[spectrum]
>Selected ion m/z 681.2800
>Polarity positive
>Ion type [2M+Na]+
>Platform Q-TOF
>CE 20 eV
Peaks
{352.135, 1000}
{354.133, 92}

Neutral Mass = 329.1449
Formula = C19H23NO2S
Fragments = 352.135 C19H23NNaO2S+
